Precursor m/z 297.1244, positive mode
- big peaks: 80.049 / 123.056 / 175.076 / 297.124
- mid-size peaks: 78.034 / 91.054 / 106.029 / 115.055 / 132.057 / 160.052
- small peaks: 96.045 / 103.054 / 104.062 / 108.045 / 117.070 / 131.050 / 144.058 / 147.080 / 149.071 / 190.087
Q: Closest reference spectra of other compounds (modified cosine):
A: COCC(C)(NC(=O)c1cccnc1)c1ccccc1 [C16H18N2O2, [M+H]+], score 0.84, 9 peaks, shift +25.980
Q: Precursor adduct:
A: [M+H]+
Q: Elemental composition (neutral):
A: C17H16N2O3
Q: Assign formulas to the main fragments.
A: 175.076 C11H11O2+, 123.056 C6H7N2O+, 91.054 C7H7+, 80.049 C5H6N+, 78.034 C5H4N+
Q: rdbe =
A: 11
Q: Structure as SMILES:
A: COc1cccc2cc(C(C)NC(=O)c3cccnc3)oc12
Q: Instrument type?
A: Bruker timsTOF Pro 2
Q: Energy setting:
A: stepped 20/40/60 eV
Q: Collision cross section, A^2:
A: 173.7
